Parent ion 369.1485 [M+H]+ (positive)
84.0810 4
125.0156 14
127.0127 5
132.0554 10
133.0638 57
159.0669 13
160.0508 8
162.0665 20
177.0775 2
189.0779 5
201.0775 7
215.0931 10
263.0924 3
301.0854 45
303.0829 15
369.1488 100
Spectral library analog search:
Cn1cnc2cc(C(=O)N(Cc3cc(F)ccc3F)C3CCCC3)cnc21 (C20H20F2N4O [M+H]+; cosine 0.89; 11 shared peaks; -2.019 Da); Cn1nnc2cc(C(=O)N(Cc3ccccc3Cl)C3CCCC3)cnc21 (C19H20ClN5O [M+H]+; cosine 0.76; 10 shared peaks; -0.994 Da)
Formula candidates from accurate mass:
C20H21ClN4O (+2.3 ppm), C19H22F2O5 (-6.3 ppm), C10H16F4N10O (-8.8 ppm); 99 CHNOPSFCl formulas within 10 ppm
Formula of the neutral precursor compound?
C20H21ClN4O
Fragment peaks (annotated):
301.0854 C15H14ClN4O+, 215.0931 C11H11N4O+, 201.0775 C10H9N4O+, 162.0665 C8H8N3O+, 160.0508 C8H6N3O+, 159.0669 C8H7N4+, 132.0554 C7H6N3+, 125.0156 C7H6Cl+
Identify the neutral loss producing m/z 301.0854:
C5H8
Diagnostic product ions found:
125.0156 = chlorobenzyl
Elucidated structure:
Cn1cnc2cc(C(=O)N(Cc3ccccc3Cl)C3CCCC3)cnc21
MS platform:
Bruker timsTOF Pro 2
Energy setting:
20/40/60 eV combined
CCS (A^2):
190.7
